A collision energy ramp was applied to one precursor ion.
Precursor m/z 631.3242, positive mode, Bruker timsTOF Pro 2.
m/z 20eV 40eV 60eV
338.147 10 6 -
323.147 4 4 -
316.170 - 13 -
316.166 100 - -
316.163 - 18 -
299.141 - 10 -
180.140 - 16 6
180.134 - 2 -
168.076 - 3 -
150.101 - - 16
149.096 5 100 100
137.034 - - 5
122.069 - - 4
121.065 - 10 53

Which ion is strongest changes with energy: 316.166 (C17H22N3O3+) at the low end, 149.096 (C10H13O+) at the high end.
{"adduct": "[2M+H]+", "formula": "C17H21N3O3", "smiles": "COc1ccc(CC(C)N(C)C(=O)c2cc(C(N)=O)c[nH]2)cc1", "name": "N2-[1-(4-methoxyphenyl)propan-2-yl]-N2-methyl-1H-pyrrole-2,4-dicarboxamide"}
